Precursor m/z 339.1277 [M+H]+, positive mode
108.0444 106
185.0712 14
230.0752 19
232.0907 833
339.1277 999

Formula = C18H18N4OS
Fragments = 232.0907 C12H14N3S+; 108.0444 C6H6NO+
Smiles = n1cnc2sc3c(c2c1N1CCOc2ncccc2C1)CCCC3
Instrument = Orbitrap ID-X
Collision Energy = NCE 20
